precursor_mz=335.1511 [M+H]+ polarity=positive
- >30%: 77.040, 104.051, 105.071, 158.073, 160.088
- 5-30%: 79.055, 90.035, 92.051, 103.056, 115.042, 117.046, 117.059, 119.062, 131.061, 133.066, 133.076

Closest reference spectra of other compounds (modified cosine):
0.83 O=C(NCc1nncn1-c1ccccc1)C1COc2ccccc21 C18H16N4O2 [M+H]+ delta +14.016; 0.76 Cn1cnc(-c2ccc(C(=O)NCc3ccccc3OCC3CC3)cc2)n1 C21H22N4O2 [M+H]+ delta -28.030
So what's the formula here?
C19H18N4O2
Diagnostic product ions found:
77.040 = phenyl
Functional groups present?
amide, benzene ring
Any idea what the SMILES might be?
Cn1cnc(-c2ccc(C(=O)NC3CCOc4ccccc43)cc2)n1
Which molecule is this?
N-(3,4-dihydro-2H-1-benzopyran-4-yl)-4-(1-methyl-1H-1,2,4-triazol-3-yl)benzamide
MS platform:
Bruker timsTOF Pro 2
CE:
60 eV
Collision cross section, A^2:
195.9
